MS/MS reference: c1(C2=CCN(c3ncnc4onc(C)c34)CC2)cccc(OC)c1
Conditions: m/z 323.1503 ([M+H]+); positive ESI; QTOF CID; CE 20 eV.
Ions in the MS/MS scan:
abundant, over 30%	163.062 [C7H7N4O+]	323.150 [C18H19N4O2+]
less abundant, 5 to 30%	292.109 [C17H14N3O2+]	173.097 [C12H13O+]	171.081 [C12H11O+]
low abundance, up to 5%	161.097 [C11H13O+]	265.099	280.109 [C16H14N3O2+]	158.074	277.086 [C16H11N3O2+]
CCS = 182.4
